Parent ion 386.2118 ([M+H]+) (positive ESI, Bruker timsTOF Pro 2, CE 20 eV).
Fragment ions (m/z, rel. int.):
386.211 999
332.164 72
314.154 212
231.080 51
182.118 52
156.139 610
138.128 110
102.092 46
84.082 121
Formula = C18H31N3O4S
Smiles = O=C(NC1CCCN(S(=O)(=O)C2CC2)C1)N1CCCC(OC2CCC2)C1
